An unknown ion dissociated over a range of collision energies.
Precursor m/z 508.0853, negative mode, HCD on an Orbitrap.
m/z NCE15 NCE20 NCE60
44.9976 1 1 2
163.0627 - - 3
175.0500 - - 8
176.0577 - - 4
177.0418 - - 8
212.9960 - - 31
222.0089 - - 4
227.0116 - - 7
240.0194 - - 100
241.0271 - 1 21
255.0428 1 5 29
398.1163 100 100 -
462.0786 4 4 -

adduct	[M+HCOO]-
fragments	398.1163 C20H20N3O4S-
formula	C20H21N3O6S2
smiles	COc1ccc(N2C(=O)CCS2(=O)=O)cc1S(=O)(=O)NCCc1c[nH]c2ccccc12
